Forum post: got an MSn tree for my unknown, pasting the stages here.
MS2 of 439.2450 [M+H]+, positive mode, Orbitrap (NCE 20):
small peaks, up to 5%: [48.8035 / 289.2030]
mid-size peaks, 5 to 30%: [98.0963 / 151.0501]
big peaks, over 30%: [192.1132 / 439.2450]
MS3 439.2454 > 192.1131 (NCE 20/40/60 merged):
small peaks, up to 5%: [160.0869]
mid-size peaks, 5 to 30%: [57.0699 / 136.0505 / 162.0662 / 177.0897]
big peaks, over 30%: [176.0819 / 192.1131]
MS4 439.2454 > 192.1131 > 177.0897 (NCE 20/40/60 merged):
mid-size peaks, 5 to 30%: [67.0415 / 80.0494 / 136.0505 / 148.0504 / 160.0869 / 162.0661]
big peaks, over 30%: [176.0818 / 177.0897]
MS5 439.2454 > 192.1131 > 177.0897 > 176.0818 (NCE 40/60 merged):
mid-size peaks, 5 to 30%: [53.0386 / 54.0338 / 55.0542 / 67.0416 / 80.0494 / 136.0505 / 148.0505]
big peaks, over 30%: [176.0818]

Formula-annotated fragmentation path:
C23H31N6O3+ -(C13H17N3O2)-> C10H14N3O+ -(CH3)-> C9H11N3O+ -(H)-> C9H10N3O+
Question: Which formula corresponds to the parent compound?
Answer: C23H30N6O3
Question: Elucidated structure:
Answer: Cc1cc(=O)n(CC(=O)N2CCC(COc3ccc4nc(C(C)(C)C)cn4n3)CC2)cn1
